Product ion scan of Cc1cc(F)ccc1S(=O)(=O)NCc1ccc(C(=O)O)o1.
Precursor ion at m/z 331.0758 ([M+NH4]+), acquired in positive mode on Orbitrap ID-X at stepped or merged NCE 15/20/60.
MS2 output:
66.033: 4; 69.033: 5; 79.017: 19; 94.028: 10; 95.012: 4; 97.028: 15; 109.044: 3; 122.023: 28; 125.023: 100; 202.033: 11; 314.049: 24; 331.076: 4
